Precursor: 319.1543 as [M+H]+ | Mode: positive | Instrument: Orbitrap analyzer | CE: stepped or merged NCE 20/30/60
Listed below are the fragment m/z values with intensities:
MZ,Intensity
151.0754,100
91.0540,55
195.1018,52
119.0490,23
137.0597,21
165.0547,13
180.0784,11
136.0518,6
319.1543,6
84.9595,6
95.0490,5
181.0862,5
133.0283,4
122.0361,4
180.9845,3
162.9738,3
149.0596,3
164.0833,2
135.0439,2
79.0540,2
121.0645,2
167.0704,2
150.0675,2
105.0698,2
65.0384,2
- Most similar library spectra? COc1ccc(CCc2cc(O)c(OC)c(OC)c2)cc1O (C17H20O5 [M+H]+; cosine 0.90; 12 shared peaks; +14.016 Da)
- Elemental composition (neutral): C18H22O5
- Looking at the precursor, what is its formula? C18H23O5+
- Main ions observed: 195.1018 C11H15O3+; 151.0754 C9H11O2+; 91.0540 C7H7+
- State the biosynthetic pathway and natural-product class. Shikimates and Phenylpropanoids; Stilbenoids
- Annotated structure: COc1ccc(CCc2cc(OC)c(OC)c(OC)c2)cc1O
- Annotated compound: Erianin
